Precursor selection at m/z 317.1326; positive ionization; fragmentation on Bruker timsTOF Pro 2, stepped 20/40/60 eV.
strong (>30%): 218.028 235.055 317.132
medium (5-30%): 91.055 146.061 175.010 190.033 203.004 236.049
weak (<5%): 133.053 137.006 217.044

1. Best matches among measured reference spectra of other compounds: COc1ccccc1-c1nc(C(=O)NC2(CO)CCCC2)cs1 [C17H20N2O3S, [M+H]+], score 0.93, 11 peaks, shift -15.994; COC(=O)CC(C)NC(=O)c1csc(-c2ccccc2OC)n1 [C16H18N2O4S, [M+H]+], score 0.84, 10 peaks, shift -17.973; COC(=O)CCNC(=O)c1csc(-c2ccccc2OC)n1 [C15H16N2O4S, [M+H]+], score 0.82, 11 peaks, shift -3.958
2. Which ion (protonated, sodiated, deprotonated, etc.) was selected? [M+H]+
3. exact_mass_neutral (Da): 316.1245
4. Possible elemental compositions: C9H22ClFN6OS (+1.5 ppm), C17H20N2O2S (+2.5 ppm), C18H21O3P (+7.9 ppm), C14H21F5S (-9.8 ppm); 53 CHNOPSFCl formulas within 10 ppm
5. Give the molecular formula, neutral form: C17H20N2O2S
6. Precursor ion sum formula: C17H21N2O2S+
7. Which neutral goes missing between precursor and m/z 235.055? C6H10
8. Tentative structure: c1ccc(OC)c(-c2nc(C(=O)NC3CCCCC3)cs2)c1
